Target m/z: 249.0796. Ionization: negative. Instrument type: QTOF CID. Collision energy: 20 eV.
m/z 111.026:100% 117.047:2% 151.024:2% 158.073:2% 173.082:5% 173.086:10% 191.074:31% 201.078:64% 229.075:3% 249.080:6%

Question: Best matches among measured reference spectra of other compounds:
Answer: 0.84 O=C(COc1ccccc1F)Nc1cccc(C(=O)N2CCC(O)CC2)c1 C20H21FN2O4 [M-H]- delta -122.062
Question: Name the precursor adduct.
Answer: [M-H]-
Question: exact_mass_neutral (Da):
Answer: 250.0866
Question: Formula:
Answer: C11H11FN4O2
Question: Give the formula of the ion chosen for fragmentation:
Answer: C11H10FN4O2-
Question: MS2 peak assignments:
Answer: 201.078 C10H9N4O-, 191.074 C9H8FN4-, 111.026 C6H4FO-
Question: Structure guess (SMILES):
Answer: Cn1cnnc1NC(=O)COc1ccccc1F
